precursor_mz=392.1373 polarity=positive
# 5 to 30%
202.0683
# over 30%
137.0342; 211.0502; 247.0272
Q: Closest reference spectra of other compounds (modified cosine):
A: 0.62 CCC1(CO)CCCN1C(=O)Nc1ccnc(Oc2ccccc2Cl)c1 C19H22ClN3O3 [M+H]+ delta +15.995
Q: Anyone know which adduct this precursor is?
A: [M+H]+
Q: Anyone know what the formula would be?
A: C19H22ClN3O4
Q: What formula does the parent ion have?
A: C19H23ClN3O4+
Q: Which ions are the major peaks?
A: 247.0272 C12H8ClN2O2+, 211.0502 C12H7N2O2+, 137.0342 C6H5N2O2+
Q: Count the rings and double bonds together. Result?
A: 10
Q: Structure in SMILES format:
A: COCC1(O)CCN(C(=O)Nc2ccnc(Oc3ccccc3Cl)c2)CC1
Q: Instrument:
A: Orbitrap ID-X
Q: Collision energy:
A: NCE 60%
